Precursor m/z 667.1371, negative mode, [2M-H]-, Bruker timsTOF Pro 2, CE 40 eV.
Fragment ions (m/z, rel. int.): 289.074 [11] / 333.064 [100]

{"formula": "C16H15ClN2O4", "fragments": "333.064 C16H14ClN2O4-"}
